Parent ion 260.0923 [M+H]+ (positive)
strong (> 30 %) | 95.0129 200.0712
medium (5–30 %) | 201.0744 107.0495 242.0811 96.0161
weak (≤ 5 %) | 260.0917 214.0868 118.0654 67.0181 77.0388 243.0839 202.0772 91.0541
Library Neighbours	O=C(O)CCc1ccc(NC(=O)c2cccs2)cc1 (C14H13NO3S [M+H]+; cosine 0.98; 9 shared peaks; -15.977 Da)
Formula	C14H13NO4
Fragments	242.0811 C14H12NO3+; 200.0712 C12H10NO2+; 95.0129 C5H3O2+
Smiles	O=C(O)CCc1ccc(NC(=O)c2ccoc2)cc1
Instrument	Bruker timsTOF Pro 2
Collision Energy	stepped 20/40/60 eV
Ccs	160.0
